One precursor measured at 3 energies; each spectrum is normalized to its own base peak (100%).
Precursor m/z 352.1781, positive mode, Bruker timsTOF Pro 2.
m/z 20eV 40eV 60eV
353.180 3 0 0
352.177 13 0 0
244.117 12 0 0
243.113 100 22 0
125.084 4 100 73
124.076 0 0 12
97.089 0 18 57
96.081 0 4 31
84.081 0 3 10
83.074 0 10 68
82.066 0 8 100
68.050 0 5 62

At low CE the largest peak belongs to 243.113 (C14H15N2O2+); by high CE, 82.066 (C5H8N+) is largest.
Precursor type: [M+H]+
Major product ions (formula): 243.113 C14H15N2O2+; 124.076 C7H10NO+; 97.089 C6H11N+; 96.081 C6H10N+; 83.074 C5H9N+; 82.066 C5H8N+; 68.050 C4H6N+
Which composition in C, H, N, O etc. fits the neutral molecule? C19H21N5O2
Identify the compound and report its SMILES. N#Cc1ccccc1OCC(=O)N1CCCC1Cn1cc(C2CC2)nn1
